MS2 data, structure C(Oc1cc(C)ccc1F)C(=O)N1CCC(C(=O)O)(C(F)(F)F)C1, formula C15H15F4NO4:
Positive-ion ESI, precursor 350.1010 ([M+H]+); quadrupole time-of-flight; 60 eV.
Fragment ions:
Product m/z:
91.0546 109.0454 118.0468 136.0374 138.0533 146.0418 180.0631 196.0581
Height:
0.297 0.653 0.557 0.346 0.507 0.257 1.000 0.233
assignment:
[C7H7+] [C4H7F2O+] [C5H6F2N+] [C5H5F3N+] [C5H7F3N+] - [C7H9F3NO+] [C7H9F3NO2+]
CCS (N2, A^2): 174.1
